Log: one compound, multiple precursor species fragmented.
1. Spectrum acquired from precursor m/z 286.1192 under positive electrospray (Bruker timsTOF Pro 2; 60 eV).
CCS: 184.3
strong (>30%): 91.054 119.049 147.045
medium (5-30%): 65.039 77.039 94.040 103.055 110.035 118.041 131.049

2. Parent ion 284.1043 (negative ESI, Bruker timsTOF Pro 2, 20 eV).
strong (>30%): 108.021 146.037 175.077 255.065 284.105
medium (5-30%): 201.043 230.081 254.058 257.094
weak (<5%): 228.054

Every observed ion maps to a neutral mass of 285.1119 from 286.1192 as [M+H]+, 285.1116 from 284.1043 as [M-H]-.
formula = C15H15N3O3
fragments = from the [M-H]- precursor, 255.065 C13H9N3O3-; 254.058 C13H8N3O3-; 175.077 C11H11O2-; 146.037 C7H4N3O-; 108.021 C4H2N3O-
smiles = CCOc1ccc2c(c1)C=C(C(=O)Nc1cn[nH]c1)CO2
name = 6-ethoxy-N-(1H-pyrazol-4-yl)-2H-chromene-3-carboxamide
